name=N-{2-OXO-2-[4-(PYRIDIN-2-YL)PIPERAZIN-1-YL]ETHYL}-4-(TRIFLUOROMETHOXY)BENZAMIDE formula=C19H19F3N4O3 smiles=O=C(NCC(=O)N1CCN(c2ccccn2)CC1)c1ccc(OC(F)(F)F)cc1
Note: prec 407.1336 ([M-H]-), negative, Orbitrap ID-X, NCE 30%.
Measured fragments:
[
244.022: 100
162.103: 20
273.086: 17
407.135: 13
244.058: 10
324.097: 9
84.990: 7
200.033: 4
245.104: 3
176.082: 3
133.041: 3
93.046: 2
]
